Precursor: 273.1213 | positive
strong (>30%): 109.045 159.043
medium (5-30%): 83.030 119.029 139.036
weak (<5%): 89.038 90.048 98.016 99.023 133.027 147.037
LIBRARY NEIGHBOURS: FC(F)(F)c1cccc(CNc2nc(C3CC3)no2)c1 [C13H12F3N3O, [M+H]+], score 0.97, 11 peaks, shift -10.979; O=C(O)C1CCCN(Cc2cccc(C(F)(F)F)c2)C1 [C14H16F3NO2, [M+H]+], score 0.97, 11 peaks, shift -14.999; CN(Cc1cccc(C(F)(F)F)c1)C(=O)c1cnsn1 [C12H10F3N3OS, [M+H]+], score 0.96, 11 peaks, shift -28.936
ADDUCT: [M+H]+
FORMULA: C13H15F3N2O
GROUPS: urea; benzene ring; trifluoromethyl
SMILES: O=C(NCc1ccc(C(F)(F)F)cc1)NCC1CC1
INSTRUMENT: Bruker timsTOF Pro 2
COLLISION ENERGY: 60 eV
CCS: 160.5
